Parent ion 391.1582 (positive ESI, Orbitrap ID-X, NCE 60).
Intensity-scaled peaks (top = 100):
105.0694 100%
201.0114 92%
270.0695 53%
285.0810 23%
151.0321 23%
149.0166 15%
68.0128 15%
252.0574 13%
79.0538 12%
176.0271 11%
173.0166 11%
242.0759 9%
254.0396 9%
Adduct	[M+H]+
Formula	C22H22N4OS
Name	2-(1,3-benzothiazol-2-yl)-4-{[(2-phenylethyl)imino]methyl}-5-propyl-1,2-dihydro-3H-pyrazol-3-one
Smiles	CCCc1[nH]n(-c2nc3ccccc3s2)c(=O)c1C=NCCc1ccccc1
